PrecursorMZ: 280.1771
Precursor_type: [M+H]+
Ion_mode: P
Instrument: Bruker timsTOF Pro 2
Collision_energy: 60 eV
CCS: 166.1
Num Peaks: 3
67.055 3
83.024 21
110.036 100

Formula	C13H21N5O2
Smiles	Cn1ncc(C(=O)NC2CCCC2N2CCC(O)C2)n1
